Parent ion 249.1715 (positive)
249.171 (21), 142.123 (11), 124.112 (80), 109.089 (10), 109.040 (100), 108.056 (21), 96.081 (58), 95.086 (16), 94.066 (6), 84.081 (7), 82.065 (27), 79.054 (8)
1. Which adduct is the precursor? [M+H]+
2. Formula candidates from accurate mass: C13H20N4O (+2.1 ppm), C10H21FN4O2 (-2.5 ppm), C12H25ClN2O (-5.3 ppm), C12H24O5 (+7.5 ppm); 6 CHNOPSFCl formulas within 10 ppm
3. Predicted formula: C13H20N4O
4. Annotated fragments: 124.112 C8H14N+, 109.040 C5H5N2O+, 108.056 C5H6N3+, 96.081 C6H10N+, 82.065 C5H8N+
5. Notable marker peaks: 84.081 = tetrahydropyridinium (piperidine type)
6. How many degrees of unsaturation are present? 6
7. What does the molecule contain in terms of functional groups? amide; tertiary amine; piperidine; pyrazole
8. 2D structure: Cn1ccc(C(=O)NC2(C)CN3CCC2CC3)n1
9. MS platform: Bruker timsTOF Pro 2
10. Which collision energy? 40 eV
11. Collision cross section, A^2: 161.2
